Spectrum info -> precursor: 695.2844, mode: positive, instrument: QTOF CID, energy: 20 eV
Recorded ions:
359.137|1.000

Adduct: [2M+Na]+
Neutral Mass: 336.1474
Formula: C20H20N2O3
Precursor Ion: C40H40N4NaO6+
Rdbe: 12
